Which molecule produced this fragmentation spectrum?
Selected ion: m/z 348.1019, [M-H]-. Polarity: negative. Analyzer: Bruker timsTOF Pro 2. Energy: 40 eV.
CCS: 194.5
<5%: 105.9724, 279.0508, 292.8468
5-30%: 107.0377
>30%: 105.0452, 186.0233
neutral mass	349.1096
fragments	186.0233 C7H8NO3S-; 107.0377 C6H5NO-; 105.0452 C6H5N2-
formula	C16H19N3O4S
rdbe	9
smiles	COc1ccc(S(=O)(=O)N2CC(NC(=O)c3cc[nH]c3C)C2)cc1
